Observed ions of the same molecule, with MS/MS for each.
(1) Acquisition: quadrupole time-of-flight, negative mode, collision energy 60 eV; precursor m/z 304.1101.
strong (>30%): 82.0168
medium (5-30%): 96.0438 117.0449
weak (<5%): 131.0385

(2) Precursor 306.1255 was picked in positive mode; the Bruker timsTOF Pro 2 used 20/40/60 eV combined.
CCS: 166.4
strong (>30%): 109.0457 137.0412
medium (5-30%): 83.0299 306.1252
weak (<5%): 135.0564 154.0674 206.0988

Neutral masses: 305.1174 from 304.1101 as [M-H]-; 305.1182 from 306.1255 as [M+H]+.
Formula	C15H16FN3O3
Fragments	from the [M+H]+ precursor, 206.0988 C12H13FNO+; 137.0412 C8H6FO+; 109.0457 C7H6F+
Smiles	Cc1cc(C(=O)NC2COCC2Oc2cn[nH]c2)ccc1F
